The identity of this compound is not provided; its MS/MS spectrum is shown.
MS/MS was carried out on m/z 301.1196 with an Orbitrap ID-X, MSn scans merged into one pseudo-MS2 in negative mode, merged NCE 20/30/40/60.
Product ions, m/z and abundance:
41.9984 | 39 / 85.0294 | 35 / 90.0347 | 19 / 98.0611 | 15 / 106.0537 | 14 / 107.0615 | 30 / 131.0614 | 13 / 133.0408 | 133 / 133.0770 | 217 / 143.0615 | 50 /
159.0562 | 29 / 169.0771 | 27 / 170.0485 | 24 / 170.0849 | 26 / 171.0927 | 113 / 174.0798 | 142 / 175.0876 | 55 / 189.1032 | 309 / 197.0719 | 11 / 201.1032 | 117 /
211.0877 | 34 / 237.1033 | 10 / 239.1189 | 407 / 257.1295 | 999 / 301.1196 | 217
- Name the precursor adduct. [M-H]-
- Composition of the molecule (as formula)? C16H18N2O4
- Proposed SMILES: O=C1CCCCN1c1cccc(NC(=O)C2(C(=O)O)CC2)c1
